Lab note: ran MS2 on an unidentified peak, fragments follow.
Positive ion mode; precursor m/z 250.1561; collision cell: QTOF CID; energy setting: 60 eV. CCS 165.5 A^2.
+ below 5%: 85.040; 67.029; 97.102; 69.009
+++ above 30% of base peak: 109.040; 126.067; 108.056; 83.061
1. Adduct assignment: [M+H]+
2. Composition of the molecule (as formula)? C13H19N3O2
3. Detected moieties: amide, pyrimidine
4. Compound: 2-cyclohexyl-N-(6-methyl-2-oxo-1,2-dihydropyrimidin-4-yl)acetamide
5. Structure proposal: c1(NC(=O)CC2CCCCC2)cc(C)[nH]c(=O)n1
